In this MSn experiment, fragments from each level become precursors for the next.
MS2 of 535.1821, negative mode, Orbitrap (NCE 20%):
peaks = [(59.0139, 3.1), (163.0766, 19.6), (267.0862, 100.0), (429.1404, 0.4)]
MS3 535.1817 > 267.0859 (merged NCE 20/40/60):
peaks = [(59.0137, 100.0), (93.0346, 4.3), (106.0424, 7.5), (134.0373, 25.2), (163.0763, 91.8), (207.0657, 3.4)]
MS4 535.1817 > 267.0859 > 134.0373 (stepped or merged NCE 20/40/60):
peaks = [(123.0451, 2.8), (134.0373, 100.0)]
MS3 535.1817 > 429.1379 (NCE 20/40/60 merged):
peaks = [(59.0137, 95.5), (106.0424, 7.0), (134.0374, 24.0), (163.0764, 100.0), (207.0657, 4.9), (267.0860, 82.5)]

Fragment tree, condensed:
C26H31O12- -(C13H16O6)-> C13H15O6- -(C5H9O4)-> C8H6O2-
C26H31O12- -(C7H6O)-> C19H25O11-
1. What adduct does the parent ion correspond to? [M-H]-
2. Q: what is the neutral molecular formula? C26H32O12
3. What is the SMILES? CC(=O)OC(C)C(O)(Cc1ccc(O)cc1)C(=O)OCc1ccc(OC2OC(CO)C(O)C(O)C2O)cc1
